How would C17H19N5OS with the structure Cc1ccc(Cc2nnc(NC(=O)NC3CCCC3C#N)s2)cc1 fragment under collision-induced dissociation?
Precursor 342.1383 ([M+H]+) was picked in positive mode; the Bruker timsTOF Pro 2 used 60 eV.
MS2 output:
strong (>30%): 105.070 [C8H9+] 134.020 114.012 [C3H4N3S+]
medium (5-30%): 79.055 [C6H7+] 75.002 103.055 [C8H7+] 174.036 [C10H8NS+] 77.038 [C6H5+]
CCS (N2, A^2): 188.4
